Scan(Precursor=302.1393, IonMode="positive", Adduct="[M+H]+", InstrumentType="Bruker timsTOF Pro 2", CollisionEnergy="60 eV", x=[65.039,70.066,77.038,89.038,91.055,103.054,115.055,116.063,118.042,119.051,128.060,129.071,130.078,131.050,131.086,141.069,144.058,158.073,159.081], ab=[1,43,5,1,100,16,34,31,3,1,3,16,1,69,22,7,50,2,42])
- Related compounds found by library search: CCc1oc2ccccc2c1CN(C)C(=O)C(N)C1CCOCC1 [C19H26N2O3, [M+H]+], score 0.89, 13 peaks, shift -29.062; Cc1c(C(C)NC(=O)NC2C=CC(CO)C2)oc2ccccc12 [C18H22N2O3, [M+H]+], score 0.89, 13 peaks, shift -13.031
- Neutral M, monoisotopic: 301.1314
- Candidate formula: C17H19NO4
- Which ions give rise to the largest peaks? 159.081 C11H11O+; 144.058 C10H8O+; 131.086 C10H11+; 131.050 C9H7O+; 116.063 C9H8+; 115.055 C9H7+; 91.055 C7H7+; 70.066 C4H8N+
- Any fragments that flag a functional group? 77.038 = phenyl, 70.066 = pyrrolinium (proline/pyrrolidine immonium)
- Suggested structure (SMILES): c1cccc2c(CC(=O)N3CCCC3C(=O)O)c(CC)oc12
